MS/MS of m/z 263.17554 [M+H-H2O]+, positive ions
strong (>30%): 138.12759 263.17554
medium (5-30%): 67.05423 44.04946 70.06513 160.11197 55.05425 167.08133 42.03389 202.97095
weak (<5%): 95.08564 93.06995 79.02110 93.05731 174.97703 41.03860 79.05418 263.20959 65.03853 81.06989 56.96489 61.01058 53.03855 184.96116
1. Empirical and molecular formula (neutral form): C15H24N2O3
2. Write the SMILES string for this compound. CC(C)(O)C1CCN(Cc2noc3c2COCC3)CC1
3. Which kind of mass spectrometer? Orbitrap ID-X, MSn scans merged into one pseudo-MS2
4. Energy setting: stepped or merged NCE 20/30/40/60
